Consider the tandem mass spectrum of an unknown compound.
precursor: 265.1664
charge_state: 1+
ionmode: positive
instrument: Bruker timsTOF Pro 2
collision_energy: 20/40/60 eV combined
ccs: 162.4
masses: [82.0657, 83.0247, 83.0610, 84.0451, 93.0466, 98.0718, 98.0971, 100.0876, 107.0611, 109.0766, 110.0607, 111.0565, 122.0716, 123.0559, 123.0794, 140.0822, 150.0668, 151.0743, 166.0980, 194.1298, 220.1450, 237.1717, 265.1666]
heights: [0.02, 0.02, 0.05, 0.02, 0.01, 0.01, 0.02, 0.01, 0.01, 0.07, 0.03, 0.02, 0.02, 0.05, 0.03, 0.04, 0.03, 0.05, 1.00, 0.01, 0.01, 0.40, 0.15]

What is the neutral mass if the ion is [M+H]+? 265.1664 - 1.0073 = 264.1591 Da.
Candidates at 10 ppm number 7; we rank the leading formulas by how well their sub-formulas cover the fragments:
C13H20N4O2 +1.9 ppm, 99%
C8H21ClN8 +5.1 ppm, 63%
C10H21FN4O3 -2.4 ppm, 30%
C13H28OS2 +3.7 ppm, 21%
C12H24O6 +6.9 ppm, 21%
In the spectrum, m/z 237.1717 is attributed to C12H21N4O+ from C13H20N4O2, which C8H21ClN8 cannot reproduce.
We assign C13H20N4O2, which fits the MS/MS peaks best (+1.9 ppm; RDBE = 6).
Product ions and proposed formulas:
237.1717 C12H21N4O+, loss of carbon monoxide (CO)
166.0980 C8H12N3O+, loss of C5H9NO
150.0668 C7H8N3O+, loss of C6H13NO
140.0822 C6H10N3O+, loss of C7H11NO
123.0559 C6H7N2O+, loss of C7H14N2O
110.0607 C6H8NO+, loss of C7H13N3O
109.0766 C6H9N2+, loss of C7H12N2O2
83.0610 C4H7N2+, loss of C9H14N2O2
Annotation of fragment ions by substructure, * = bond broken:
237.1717 *NCCN(c1nc(C)cc(OC)n1)C(*)CCC
166.0980 *CCN(*)c1nc(C)cc(OC)n1
150.0668 *CN(*)c1nc(C)cc(OC)n1
140.0822 *N(*)c1nc(C)cc(OC)n1
Final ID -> CCCC1C(=O)NCCN1c1nc(C)cc(OC)n1 | C13H20N4O2
